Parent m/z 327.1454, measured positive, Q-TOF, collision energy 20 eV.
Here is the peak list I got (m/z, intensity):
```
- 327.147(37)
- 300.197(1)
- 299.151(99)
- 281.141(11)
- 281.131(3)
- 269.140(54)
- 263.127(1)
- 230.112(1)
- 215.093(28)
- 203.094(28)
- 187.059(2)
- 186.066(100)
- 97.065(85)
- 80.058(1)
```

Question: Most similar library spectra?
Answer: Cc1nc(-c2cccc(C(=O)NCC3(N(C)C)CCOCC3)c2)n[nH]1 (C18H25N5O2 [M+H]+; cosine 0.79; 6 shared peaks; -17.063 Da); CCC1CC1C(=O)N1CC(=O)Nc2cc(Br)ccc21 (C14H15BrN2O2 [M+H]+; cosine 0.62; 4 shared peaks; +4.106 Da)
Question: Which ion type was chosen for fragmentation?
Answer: [M+H-NH3]+
Question: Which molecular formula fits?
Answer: C17H21N5O3
Question: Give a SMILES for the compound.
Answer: Cc1nn(-c2ccccc2)nc1C(=O)NCC1(C(N)=O)CCOCC1
